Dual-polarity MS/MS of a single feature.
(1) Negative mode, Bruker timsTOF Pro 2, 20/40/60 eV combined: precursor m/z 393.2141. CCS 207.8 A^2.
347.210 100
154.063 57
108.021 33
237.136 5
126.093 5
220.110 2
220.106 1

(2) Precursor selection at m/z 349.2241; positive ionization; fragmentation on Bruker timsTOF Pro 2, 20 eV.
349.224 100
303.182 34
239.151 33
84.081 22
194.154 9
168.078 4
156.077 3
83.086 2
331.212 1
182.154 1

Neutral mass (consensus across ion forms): 348.2159 from 393.2141 as [M+HCOO]-, 348.2168 from 349.2241 as [M+H]+
- Molecular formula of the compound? C18H28N4O3
- Determine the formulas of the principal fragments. from the [M+HCOO]- precursor, 347.210 C18H27N4O3-, 237.136 C11H17N4O2-, 154.063 C6H8N3O2-, 126.093 C7H12NO-, 108.021 C4H2N3O-
- Which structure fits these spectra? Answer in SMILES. CCOC(=O)c1c[nH]n(C2CCN(C(=O)CC3CCCC3)CC2)c1=N
- Compound: ethyl 2-[1-(2-cyclopentylacetyl)piperidin-4-yl]-3-imino-2,3-dihydro-1H-pyrazole-4-carboxylate
